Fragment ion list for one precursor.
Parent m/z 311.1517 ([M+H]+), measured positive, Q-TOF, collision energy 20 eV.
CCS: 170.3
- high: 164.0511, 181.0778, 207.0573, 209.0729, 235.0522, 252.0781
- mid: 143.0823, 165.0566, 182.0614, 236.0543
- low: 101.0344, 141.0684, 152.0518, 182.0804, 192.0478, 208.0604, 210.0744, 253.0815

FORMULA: C14H19FN4O3
NAME: 3-fluoro-4-methyl-5-({2-oxo-2-[(propylcarbamoyl)amino]ethyl}amino)benzamide
SMILES: CCCNC(=O)NC(=O)CNc1cc(C(N)=O)cc(F)c1C
